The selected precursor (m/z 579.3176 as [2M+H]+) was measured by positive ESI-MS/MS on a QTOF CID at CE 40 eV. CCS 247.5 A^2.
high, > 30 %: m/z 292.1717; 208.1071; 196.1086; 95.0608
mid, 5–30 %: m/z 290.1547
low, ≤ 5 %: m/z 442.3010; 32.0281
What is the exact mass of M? 289.1539
PRECURSOR_FORMULA: C28H39N10O4+
Write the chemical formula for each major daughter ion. 208.1071 C10H14N3O2+, 196.1086 C9H14N3O2+, 95.0608 C5H7N2+
Can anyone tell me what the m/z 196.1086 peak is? C9H14N3O2+
Formula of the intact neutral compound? C14H19N5O2
Double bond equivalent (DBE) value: 8
Which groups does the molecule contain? amide, pyrazole
Predicted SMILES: Cc1n[nH]cc1CNC(=O)c1n[nH]c2c1CC(C)OC2C
